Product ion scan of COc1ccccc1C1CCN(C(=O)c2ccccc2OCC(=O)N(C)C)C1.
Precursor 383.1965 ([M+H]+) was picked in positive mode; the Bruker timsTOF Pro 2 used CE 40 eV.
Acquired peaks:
72.0444 7
86.0602 58
121.0653 11
135.0446 45
150.0910 4
161.0970 20
162.0552 9
163.0394 3
178.0868 100
190.1234 41
206.0817 66
310.1437 24
CCS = 196.1
